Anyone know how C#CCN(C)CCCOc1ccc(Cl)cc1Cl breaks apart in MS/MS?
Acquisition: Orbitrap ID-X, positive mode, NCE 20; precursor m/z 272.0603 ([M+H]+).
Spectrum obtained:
{"mz_values": [272.0608, 232.0293, 110.0962, 82.0649, 70.0650, 68.0493, 44.0495], "intensity_values": [100, 8, 23, 22, 8, 3, 3]}
